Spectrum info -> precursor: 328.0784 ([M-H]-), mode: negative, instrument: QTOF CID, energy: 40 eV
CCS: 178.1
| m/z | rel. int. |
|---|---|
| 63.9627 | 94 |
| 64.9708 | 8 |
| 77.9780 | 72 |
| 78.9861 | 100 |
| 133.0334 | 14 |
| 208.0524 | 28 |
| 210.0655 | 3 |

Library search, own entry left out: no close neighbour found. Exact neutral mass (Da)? 329.0852. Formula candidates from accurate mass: C15H20ClNO3S (+1.3 ppm), C24H11NO (+4.9 ppm), C11H20ClNO8 (-6.3 ppm); 70 CHNOPSFCl formulas within 10 ppm. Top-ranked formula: C15H20ClNO3S. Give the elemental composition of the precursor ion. C15H19ClNO3S-. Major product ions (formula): 208.0524 C11H11ClNO-; 133.0334 C5H9O2S-; 78.9861 CH3O2S-; 77.9780 CH2O2S-; 64.9708 HO2S-; 63.9627 O2S-. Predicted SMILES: CC=CCS(=O)(=O)CC(=O)NC(CC)c1ccc(Cl)cc1.
